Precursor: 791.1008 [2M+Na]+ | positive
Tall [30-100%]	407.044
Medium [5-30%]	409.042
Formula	C17H12F4N2O2S
Instrument	Bruker timsTOF Pro 2
Collision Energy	20 eV
Ccs	269.7
